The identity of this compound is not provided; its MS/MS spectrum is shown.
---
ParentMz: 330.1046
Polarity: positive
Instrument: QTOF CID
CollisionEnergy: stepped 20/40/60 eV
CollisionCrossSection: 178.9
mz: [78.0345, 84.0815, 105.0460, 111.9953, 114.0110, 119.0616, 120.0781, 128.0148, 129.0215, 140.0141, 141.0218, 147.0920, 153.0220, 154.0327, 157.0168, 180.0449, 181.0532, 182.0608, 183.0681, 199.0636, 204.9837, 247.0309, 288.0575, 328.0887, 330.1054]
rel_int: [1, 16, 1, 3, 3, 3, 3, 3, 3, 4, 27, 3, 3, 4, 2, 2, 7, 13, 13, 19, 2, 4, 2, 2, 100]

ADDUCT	[M+H]+
FORMULA	C14H20ClN3O2S
SMILES	C1CCCN1S(=O)(=O)c1cnc(N2CCCCC2)c(Cl)c1
